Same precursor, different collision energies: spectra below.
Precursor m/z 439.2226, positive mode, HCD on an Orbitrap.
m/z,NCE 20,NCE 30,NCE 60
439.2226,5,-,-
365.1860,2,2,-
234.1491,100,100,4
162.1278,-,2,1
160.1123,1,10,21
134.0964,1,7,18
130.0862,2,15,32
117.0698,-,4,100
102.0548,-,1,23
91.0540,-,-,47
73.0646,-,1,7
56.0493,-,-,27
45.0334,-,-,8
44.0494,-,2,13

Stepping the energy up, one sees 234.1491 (C14H20NO2+) lose its lead to 117.0698 (C9H9+).
ADDUCT	[M+H]+
FRAGMENTS	234.1491 C14H20NO2+, 160.1123 C11H14N+, 134.0964 C9H12N+, 130.0862 C6H12NO2+, 117.0698 C9H9+, 102.0548 C4H8NO2+, 91.0540 C7H7+, 56.0493 C3H6N+
FORMULA	C25H30N2O5
CLASS	Amino acids, peptides, and analogues
SMILES	CCOC(=O)C(CCc1ccccc1)NC(C)C(=O)N1Cc2ccccc2CC1C(=O)O
NAME	quinapril
